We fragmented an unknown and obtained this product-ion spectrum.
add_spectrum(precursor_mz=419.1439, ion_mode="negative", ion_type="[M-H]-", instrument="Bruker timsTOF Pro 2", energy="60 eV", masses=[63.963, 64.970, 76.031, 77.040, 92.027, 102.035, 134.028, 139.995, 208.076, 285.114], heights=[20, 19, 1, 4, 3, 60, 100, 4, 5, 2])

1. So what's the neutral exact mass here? 420.1508
2. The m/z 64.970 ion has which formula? HO2S-
3. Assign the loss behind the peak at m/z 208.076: C10H13NO2S
4. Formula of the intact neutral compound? C24H24N2O3S
5. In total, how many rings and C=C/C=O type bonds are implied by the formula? 14
6. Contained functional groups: amide, sulfonamide, benzene ring, pyrrolidine
7. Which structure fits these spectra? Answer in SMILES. O=C(NC(c1ccccc1)c1ccccc1)c1cccc(S(=O)(=O)N2CCCC2)c1
